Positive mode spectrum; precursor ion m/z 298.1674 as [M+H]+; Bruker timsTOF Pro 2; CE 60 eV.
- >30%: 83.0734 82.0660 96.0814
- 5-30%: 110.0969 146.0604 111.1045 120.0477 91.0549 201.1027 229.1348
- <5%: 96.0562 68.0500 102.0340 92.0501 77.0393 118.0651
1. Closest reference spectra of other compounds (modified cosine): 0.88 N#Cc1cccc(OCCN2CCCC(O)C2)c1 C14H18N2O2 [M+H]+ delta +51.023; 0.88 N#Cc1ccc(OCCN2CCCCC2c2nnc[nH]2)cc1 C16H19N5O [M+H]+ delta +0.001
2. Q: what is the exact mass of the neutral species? 297.1590
3. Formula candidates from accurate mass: C16H19N5O (+3.9 ppm), C13H23N5OS (-7.4 ppm), C11H19F4N5 (+8.3 ppm); 19 CHNOPSFCl formulas within 10 ppm
4. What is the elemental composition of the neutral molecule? C16H19N5O
5. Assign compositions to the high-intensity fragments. 96.0814 C6H10N+; 83.0734 C5H9N+; 82.0660 C5H8N+
6. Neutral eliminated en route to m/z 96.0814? C10H10N4O
7. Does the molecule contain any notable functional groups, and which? tertiary amine, nitrile, benzene ring, piperidine
8. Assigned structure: N#Cc1ccccc1OCCN1CCCCC1c1nc[nH]n1
